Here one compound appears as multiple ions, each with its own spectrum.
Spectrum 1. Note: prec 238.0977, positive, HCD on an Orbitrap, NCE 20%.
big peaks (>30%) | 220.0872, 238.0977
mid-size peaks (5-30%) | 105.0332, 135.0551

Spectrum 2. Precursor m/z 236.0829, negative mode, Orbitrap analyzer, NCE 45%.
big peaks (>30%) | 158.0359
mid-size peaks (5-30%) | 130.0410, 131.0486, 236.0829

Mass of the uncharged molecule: 237.0904 from 238.0977 as [M+H]+; 237.0902 from 236.0829 as [M-H]-.
Proposed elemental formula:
C14H11N3O
Major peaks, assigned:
from the [M-H]- precursor, 158.0359 C8H4N3O-, 131.0486 C7H5N3-, 130.0410 C7H4N3-
Which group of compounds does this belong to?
Pyrrolopyridines
SMILES:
c1cccc(C(=O)Nc2cc3cc[nH]c3cn2)c1
Name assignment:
OAC1
